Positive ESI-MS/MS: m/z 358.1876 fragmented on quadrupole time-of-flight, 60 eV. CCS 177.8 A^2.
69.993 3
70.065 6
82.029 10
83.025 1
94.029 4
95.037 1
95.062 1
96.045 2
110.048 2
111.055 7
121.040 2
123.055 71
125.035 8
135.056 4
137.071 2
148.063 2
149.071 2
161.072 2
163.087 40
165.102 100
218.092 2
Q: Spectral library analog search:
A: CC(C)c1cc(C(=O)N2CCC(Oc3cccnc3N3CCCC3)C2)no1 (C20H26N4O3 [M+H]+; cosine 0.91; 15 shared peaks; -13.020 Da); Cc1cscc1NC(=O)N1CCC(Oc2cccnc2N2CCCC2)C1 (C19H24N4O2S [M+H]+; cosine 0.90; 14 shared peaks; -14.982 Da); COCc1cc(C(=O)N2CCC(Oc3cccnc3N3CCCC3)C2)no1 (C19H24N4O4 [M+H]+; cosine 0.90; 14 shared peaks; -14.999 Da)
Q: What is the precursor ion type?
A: [M+H]+
Q: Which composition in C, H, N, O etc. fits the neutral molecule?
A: C18H23N5O3
Q: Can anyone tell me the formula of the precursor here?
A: C18H24N5O3+
Q: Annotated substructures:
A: urea; pyridine; pyrrolidine
Q: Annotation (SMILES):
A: Cc1cc(NC(=O)N2CCC(Oc3cccnc3N3CCCC3)C2)no1
